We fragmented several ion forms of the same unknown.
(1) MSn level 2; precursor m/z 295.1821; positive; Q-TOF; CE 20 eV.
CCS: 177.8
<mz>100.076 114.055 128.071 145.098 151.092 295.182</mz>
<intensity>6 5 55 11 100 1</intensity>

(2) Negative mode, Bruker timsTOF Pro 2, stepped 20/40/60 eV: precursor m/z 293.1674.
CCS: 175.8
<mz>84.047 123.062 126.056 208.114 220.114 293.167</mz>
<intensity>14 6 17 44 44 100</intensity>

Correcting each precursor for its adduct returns 294.1748 from 295.1821 as [M+H]+; 294.1747 from 293.1674 as [M-H]-.
What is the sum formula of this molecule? C16H23FN2O2
What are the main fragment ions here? from the [M+H]+ precursor, 151.092 C10H12F+; 145.098 C6H13N2O2+; 128.071 C6H10NO2+; 114.055 C5H8NO2+; 100.076 C5H10NO+
Output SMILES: CNC(=O)CCCC(=O)NC(C)c1cc(C)c(F)c(C)c1
